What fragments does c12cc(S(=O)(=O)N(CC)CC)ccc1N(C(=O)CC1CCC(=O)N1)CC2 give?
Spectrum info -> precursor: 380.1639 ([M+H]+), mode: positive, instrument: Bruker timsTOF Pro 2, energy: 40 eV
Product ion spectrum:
134.061;100% [C8H8NO+]
118.065;76% [C8H8N+]
84.044;42% [C4H6NO+]
160.076;27% [C10H10NO+]
201.103;23% [C12H13N2O+]
182.028;14% [C8H8NO2S+]
243.112;14% [C14H15N2O2+]
72.081;6% [C4H10N+]
255.116;5% [C12H19N2O2S+]
307.073;3% [C14H15N2O4S+]
176.071;3%
91.054;2% [C7H7+]
Collision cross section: 179.4
